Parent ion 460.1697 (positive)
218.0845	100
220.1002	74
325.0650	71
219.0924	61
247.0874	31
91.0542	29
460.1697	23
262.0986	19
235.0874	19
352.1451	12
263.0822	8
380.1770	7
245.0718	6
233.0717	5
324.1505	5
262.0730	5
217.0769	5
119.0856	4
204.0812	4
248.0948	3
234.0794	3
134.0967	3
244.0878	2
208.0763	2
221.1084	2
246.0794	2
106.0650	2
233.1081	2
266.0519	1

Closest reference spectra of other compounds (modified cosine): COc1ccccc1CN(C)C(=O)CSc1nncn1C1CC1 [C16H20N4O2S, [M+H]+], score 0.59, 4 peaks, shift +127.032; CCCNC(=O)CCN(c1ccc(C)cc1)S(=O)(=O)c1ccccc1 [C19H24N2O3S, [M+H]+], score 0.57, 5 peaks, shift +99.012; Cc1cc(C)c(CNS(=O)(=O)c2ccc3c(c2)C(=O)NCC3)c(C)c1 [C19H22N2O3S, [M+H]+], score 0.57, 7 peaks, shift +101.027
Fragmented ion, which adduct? [M+H]+
Which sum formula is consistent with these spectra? C26H25N3O3S
Which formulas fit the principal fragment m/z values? 352.1451 C23H18N3O+; 262.0986 C16H12N3O+; 247.0874 C16H11N2O+; 219.0924 C15H11N2+; 91.0542 C7H7+
What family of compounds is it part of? Phenylquinolines
Suggested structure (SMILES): CCC(NC(=O)c1c(NS(C)(=O)=O)c(-c2ccccc2)nc2ccccc12)c1ccccc1
So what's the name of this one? Pavinetant
Instrument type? Orbitrap ID-X
CE: merged NCE 20/30/45/60
